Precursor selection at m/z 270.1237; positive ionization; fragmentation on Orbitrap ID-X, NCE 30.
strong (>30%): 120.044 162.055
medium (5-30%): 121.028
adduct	[M+H]+
formula	C15H15N3O2
fragments	162.055 C9H8NO2+, 120.044 C7H6NO+
rdbe	10
class	Anilides
smiles	CC(=O)Nc1ccc(C(=O)Nc2ccccc2N)cc1
name	Tacedinaline
